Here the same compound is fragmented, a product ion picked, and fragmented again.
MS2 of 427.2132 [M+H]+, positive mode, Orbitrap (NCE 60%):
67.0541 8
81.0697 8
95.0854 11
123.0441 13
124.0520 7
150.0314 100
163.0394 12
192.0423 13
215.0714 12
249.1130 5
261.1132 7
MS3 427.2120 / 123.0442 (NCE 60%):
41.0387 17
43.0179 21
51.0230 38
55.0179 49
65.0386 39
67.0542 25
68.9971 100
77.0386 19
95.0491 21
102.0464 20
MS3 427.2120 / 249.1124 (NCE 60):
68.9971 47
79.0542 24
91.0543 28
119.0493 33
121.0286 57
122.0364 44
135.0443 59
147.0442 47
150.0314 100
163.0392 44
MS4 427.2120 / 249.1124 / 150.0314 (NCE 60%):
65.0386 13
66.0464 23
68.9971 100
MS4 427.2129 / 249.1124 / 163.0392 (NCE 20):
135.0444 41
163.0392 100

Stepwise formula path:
C25H31O6+, minus C18H24O4 gives C7H7O2+
C25H31O6+, minus C11H14O2 gives C14H17O4+, minus C6H11O gives C8H6O3+
C25H31O6+, minus C11H14O2 gives C14H17O4+, minus C5H10O gives C9H7O3+
Formula: C25H30O6
Class: Isocoumarins and derivatives
Smiles: Oc1cc(Oc2c(O)cc(O)cc2CCCCC)c2c(=O)oc(CCCCC)cc2c1
Name: 8-(2,4-dihydroxy-6-pentylphenoxy)-6-hydroxy-3-pentyl-1H-isochromen-1-one
